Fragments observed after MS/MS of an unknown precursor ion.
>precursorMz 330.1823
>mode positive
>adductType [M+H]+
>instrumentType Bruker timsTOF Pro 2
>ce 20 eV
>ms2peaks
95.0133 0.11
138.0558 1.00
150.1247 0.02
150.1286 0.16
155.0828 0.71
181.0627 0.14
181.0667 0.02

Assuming [M+H]+, what neutral mass results? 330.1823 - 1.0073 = 329.1750 Da.
At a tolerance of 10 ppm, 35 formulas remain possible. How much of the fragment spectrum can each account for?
C15H24FN3O4 -0.2 ppm, 100%
C11H23N9OS +1.2 ppm, 100%
C18H23N3O3 +3.3 ppm, 100%
Result: C18H23N3O3 (+3.3 ppm, RDBE 9). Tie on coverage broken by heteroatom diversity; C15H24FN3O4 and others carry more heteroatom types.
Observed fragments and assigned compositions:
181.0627 C8H9N2O3+, loss of C10H15N
155.0828 C7H11N2O2+, loss of C11H13NO
150.1286 C10H16N+, loss of C8H8N2O3
138.0558 C7H8NO2+, loss of C11H16N2O
95.0133 C5H3O2+, loss of C13H21N3O
Observed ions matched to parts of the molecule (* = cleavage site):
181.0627 *C(=O)NCCNC(=O)c1ccco1
155.0828 *NCCNC(=O)c1ccco1
150.1286 *NC(C)CCc1ccccc1
138.0558 *CCNC(=O)c1ccco1
Confirmed: CC(CCc1ccccc1)NC(=O)NCCNC(=O)c1ccco1 (C18H23N3O3).
